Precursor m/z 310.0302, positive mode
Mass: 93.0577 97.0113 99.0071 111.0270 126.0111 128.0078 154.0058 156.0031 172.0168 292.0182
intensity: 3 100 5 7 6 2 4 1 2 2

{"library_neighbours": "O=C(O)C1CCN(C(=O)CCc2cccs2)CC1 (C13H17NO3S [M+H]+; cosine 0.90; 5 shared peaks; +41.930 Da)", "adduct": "[M+H]+", "formula": "C14H12ClNO3S", "fragments": "154.0058 C7H5ClNO+, 126.0111 C6H5ClN+, 111.0270 C6H7S+, 97.0113 C5H5S+", "rdbe": "9", "smiles": "O=C(CCc1cccs1)Nc1ccc(Cl)c(C(=O)O)c1", "instrument": "Bruker timsTOF Pro 2", "collision_energy": "40 eV", "ccs": "170.2"}
